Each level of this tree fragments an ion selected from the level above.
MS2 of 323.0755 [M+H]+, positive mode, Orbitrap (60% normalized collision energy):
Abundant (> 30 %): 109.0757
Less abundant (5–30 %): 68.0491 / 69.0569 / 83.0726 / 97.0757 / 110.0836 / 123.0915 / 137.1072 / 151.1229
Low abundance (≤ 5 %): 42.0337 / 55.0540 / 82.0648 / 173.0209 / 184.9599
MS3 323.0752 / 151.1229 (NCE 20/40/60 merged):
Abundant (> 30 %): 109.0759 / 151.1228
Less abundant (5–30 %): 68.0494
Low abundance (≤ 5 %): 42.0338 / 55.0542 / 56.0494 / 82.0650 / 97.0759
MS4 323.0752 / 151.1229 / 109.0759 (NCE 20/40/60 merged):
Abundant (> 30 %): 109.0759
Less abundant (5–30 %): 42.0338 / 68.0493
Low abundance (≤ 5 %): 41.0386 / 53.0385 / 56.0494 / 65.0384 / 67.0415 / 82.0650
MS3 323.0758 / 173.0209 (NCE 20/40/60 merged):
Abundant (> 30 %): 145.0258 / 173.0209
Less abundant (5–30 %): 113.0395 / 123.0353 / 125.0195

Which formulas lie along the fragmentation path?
C15H20BrN2O+, minus C6H5BrO gives C9H15N2+, minus C3H6 gives C6H9N2+
formula: C15H19BrN2O
smiles: Brc1ccc(OCCCCc2c(C)n[nH]c2C)cc1
